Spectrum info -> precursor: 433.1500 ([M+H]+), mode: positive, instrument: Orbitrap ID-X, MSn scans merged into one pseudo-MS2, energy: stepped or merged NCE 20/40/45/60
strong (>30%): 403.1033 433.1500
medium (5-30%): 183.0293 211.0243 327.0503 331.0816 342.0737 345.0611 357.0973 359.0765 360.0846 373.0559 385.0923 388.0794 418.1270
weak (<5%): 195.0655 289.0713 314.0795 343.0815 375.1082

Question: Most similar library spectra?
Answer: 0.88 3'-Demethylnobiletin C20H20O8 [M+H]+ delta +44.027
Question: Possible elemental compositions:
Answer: C22H24O9 (+1.6 ppm), C23H26ClFN2OS (-2.6 ppm), C17H25ClF4N2O4 (-2.7 ppm); 111 CHNOPSFCl formulas within 5 ppm
Question: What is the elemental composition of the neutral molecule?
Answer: C22H24O9
Question: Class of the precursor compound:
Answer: Flavonoids / O-methylated flavonoids
Question: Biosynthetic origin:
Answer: Shikimates and Phenylpropanoids; Flavonoids; Flavonols
Question: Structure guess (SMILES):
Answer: COc1cc(-c2oc3c(OC)c(OC)cc(OC)c3c(=O)c2OC)cc(OC)c1OC
Question: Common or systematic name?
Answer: Hibiscetin heptamethyl ether
Question: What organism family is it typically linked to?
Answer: Rutaceae
